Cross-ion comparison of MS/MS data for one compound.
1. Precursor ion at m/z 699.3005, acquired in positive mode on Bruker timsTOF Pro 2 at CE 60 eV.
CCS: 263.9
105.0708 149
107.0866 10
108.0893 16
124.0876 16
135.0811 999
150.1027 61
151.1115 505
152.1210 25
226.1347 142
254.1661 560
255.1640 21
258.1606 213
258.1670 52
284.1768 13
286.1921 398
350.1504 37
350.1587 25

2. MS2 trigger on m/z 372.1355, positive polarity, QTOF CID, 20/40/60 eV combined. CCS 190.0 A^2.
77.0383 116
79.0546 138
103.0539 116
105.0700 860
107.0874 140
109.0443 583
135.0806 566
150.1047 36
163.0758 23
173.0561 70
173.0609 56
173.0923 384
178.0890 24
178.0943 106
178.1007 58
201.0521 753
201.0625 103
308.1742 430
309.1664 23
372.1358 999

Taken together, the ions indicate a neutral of 349.1466 from 699.3005 as [2M+H]+; 349.1463 from 372.1355 as [M+Na]+.
1. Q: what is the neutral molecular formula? C17H23N3O3S
2. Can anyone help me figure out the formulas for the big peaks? from the [2M+H]+ precursor, 150.1027 C8H12N3+; 135.0811 C9H11O+; 105.0708 C8H9+
3. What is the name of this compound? 3-cyclobutyl-5-{[(2-methoxy-5-methylphenyl)methanesulfonyl]methyl}-4-methyl-4H-1,2,4-triazole
4. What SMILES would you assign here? COc1ccc(C)cc1CS(=O)(=O)Cc1nnc(C2CCC2)n1C
